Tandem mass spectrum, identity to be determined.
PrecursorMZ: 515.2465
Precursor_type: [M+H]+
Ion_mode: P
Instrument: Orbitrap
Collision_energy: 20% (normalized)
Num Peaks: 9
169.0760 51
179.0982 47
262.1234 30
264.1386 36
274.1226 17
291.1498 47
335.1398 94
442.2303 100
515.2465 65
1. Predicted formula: C30H31FN4O3
2. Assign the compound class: Alkaloids and derivatives / Harmala alkaloids
3. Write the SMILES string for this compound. COc1ccc(C2NC(C(=O)O)Cc3c2[nH]c2ccccc32)cc1CN1CCN(c2ccccc2F)CC1
4. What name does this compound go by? trans-Ned 19
